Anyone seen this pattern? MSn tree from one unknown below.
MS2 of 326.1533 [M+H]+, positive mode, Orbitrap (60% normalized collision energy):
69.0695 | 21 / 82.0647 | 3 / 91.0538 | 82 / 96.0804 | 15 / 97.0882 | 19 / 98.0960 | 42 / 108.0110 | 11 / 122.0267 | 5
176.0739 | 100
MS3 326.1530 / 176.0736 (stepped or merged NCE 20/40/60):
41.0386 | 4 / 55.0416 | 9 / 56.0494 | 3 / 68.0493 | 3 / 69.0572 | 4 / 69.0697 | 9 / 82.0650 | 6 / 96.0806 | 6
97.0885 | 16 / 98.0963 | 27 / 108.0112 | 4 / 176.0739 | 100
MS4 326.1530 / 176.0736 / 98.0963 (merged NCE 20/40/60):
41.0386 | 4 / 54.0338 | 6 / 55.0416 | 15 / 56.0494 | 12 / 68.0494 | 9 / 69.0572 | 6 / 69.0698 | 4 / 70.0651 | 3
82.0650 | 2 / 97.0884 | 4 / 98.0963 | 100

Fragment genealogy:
C15H24N3O3S+, minus C8H10N2O gives C7H14NO2S+, minus CH2O2S gives C6H12N+
1. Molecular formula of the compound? C15H23N3O3S
2. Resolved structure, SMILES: CS(=O)(=O)N1CCC(CNC(=O)NCc2ccccc2)CC1
